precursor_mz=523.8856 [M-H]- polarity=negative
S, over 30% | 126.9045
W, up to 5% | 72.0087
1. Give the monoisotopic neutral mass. 524.8934
2. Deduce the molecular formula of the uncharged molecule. C15H13I2NO4
3. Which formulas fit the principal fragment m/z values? 126.9045 I-
4. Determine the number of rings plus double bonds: 9
5. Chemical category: Amino acids, peptides, and analogues
6. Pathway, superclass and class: Amino acids and Peptides / Small peptides
7. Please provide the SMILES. NC(Cc1ccc(Oc2ccc(O)c(I)c2)c(I)c1)C(=O)O
8. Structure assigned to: 3,3'-Diiodo-L-thyronine
9. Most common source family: Hominidae
10. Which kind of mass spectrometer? Orbitrap ID-X
11. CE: NCE 60
